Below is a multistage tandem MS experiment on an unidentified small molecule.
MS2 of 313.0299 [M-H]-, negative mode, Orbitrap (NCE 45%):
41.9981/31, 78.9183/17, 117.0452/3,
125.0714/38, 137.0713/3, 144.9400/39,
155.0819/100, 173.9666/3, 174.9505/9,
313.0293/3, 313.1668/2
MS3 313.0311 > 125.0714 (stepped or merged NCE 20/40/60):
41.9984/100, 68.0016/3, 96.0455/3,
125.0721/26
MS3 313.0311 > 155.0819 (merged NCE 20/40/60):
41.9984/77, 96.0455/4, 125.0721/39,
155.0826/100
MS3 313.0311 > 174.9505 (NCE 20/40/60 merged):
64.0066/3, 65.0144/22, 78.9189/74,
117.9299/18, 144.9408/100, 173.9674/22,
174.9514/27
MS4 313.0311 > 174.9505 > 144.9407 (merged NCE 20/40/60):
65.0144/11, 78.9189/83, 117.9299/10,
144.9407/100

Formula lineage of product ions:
C11H14BrN4O2- -(C5H5BrN2O)-> C6H9N2O-
C11H14BrN4O2- -(C4H3BrN2)-> C7H11N2O2-
What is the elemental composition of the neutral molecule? C11H15BrN4O2
Title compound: rac-(3aR,6aR)-N-[(4-bromo-1H-pyrazol-5-yl)methyl]-hexahydro-1H-furo[3,4-c]pyrrole-3a-carboxamide
Any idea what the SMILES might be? O=C(NCc1[nH]ncc1Br)C12CNCC1COC2
